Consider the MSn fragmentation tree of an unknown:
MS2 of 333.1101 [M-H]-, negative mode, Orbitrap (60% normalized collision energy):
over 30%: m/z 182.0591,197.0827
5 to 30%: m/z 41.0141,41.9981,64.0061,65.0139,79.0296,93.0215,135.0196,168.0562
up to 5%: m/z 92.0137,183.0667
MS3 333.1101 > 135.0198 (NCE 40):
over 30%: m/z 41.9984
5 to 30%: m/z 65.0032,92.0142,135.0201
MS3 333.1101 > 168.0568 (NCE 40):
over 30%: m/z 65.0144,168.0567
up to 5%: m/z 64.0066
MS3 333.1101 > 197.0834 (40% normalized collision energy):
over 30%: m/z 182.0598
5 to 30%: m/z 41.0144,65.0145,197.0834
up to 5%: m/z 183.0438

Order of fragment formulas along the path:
C17H13N6O2- -(C11H10N4)-> C6H3N2O2-
C17H13N6O2- -(C7H7N3O2)-> C10H6N3-
C17H13N6O2- -(C6H4N2O2)-> C11H9N4-
Elemental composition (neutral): C17H14N6O2. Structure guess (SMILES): Cn1nc(-c2ccccc2)c2c(NC(=O)c3cncc(O)c3)[nH]nc21.
